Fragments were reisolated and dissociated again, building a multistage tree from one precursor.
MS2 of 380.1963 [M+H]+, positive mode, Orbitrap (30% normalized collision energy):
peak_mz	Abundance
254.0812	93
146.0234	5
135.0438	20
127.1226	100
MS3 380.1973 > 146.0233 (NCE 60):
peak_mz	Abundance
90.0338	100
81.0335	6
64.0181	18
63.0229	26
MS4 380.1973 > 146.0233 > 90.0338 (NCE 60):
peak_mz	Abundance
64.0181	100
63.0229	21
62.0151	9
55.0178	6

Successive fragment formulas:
C22H26N3O3+ -(C14H22N2O)-> C8H4NO2+ -(C2O2)-> C6H4N+
Question: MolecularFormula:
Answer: C22H25N3O3
Question: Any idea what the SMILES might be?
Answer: COc1ccc(C(=O)Nc2ccccc2C(=O)N2CCN3CCCC3C2)cc1
